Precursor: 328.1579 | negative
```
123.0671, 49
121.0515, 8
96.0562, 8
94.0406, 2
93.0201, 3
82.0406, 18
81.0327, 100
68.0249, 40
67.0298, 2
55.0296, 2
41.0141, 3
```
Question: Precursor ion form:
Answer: [M-H]-
Question: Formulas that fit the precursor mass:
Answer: C17H20FN5O (0.0 ppm), C11H28ClN5O2S (-0.1 ppm), C12H20F5N5 (+3.9 ppm); 17 CHNOPSFCl formulas within 5 ppm
Question: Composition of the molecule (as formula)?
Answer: C17H20FN5O
Question: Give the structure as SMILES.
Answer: O=C(NCC1(Cc2ccc(F)cc2)CC1)N1CCn2ncnc2C1
Question: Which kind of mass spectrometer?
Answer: Orbitrap ID-X
Question: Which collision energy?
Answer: 60% (normalized)
